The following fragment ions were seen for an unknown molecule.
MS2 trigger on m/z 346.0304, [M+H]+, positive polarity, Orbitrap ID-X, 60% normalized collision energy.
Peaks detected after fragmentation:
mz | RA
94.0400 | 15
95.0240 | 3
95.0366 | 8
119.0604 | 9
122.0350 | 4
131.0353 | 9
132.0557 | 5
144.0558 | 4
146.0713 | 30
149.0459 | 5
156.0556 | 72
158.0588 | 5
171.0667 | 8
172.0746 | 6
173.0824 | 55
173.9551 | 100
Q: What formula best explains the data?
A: C14H12BrN5O
Q: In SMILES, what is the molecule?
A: N#Cc1nccnc1N1CCC(Oc2ccncc2Br)C1
